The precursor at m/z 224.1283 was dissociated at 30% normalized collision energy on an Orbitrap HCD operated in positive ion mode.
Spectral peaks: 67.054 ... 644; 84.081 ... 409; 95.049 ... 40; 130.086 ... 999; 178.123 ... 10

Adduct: [M+H]+
Neutral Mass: 223.1208
Precursor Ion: C12H18NO3+
Fragments: 130.086 C6H12NO2+, 95.049 C6H7O+, 84.081 C5H10N+, 67.054 C5H7+
Diagnostic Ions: 84.081 = tetrahydropyridinium (piperidine type)
Formula: C12H17NO3
Rdbe: 5
Groups: carboxylic acid, amide, piperidine
Smiles: O=C(O)C1CCCCN1C(=O)C1CC=CC1
